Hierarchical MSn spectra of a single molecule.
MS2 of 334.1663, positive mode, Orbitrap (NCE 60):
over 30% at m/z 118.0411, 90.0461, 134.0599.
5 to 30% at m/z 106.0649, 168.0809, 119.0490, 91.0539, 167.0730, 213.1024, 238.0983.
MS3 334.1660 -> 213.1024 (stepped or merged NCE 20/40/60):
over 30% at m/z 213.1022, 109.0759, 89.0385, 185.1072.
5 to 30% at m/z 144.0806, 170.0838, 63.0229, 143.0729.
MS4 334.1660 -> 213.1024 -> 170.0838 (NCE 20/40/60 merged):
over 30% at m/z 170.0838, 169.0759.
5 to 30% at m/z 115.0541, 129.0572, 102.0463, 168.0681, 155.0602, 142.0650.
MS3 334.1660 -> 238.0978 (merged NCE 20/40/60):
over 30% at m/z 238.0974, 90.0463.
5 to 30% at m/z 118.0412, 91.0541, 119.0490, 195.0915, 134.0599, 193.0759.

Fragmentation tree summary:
C19H20N5O+ -(C6H7N3)-> C13H13N2O+ -(C2H3O)-> C11H10N2+
C19H20N5O+ -(C5H8N2)-> C14H12N3O+
1. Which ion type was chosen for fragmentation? [M+H]+
2. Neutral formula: C19H19N5O
3. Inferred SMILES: Cc1cc(C)n(Cc2cccc(C(=O)NN=Cc3cccnc3)c2)n1
4. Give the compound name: 3-[(3,5-dimethyl-1H-pyrazol-1-yl)methyl]-N'-(3-pyridinylmethylene)benzohydrazide
